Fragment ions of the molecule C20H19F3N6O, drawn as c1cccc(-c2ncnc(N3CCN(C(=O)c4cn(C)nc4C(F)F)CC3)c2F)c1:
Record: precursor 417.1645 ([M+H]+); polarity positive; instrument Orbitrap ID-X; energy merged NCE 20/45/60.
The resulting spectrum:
w <5%	216.093,242.109,250.098
m 5-30%	70.065,141.046
s >30%	159.036,228.094,417.164
